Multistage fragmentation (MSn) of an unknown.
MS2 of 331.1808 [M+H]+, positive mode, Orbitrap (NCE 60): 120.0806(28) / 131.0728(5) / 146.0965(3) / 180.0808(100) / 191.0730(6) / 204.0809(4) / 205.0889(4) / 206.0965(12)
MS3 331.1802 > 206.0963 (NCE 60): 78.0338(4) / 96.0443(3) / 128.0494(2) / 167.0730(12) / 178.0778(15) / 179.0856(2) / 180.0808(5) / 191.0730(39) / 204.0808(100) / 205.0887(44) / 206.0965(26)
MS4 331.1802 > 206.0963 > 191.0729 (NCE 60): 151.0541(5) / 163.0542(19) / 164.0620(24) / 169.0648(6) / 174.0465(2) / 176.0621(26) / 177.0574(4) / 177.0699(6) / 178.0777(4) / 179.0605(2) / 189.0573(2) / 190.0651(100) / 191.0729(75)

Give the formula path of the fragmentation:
C22H23N2O+ -(C7H11NO)-> C15H12N+ -(CH3)-> C14H9N+
1. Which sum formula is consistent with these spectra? C22H22N2O
2. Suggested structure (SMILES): Cc1ccc(NCC(O)Cn2c3ccccc3c3ccccc32)cc1
